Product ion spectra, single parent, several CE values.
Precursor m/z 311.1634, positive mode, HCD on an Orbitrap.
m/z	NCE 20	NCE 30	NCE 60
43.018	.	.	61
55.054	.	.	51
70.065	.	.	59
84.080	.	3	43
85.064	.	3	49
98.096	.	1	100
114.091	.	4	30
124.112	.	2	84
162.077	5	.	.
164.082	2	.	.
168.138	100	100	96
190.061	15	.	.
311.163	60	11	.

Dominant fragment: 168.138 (C10H18NO+) at low energy, 98.096 (C6H12N+) at high energy.
Ionization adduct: [M+H]+. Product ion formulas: 168.138 C10H18NO+; 124.112 C8H14N+; 114.091 C6H12NO+; 98.096 C6H12N+; 85.064 C5H9O+; 84.080 C5H10N+; 70.065 C4H8N+; 55.054 C4H7+. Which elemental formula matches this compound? C15H23ClN4O. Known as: 5-chloro-N-methyl-N-{1-[(oxolan-2-yl)methyl]piperidin-4-yl}pyrimidin-2-amine. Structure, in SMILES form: CN(c1ncc(Cl)cn1)C1CCN(CC2CCCO2)CC1.
